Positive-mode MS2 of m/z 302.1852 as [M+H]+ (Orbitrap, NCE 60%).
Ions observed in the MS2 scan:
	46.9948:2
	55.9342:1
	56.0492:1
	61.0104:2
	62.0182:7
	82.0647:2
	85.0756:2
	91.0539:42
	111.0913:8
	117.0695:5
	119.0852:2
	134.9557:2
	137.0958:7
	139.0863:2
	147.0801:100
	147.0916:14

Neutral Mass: 301.1790
Formula: C17H23N3O2
Groups: amide; lactam; tertiary amine; benzene ring; piperazine
Smiles: CCCc1ccc(C(=O)N2CC(N3CCNC(=O)C3)C2)cc1
Name: 4-[1-(4-Propylbenzoyl)azetidin-3-yl]piperazin-2-one
